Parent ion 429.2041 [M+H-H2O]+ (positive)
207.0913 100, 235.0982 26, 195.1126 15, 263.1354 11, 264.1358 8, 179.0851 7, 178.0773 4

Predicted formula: C24H26N6O3. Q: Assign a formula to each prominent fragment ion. 235.0982 C14H11N4+, 207.0913 C14H11N2+, 195.1126 C10H15N2O2+. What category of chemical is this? Biphenyls and derivatives. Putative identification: Olmesartan. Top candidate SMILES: CCCc1nc(C(C)(C)O)c(C(=O)O)n1Cc1ccc(-c2ccccc2-c2nn[nH]n2)cc1. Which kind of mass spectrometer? Orbitrap ID-X. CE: NCE 20%.
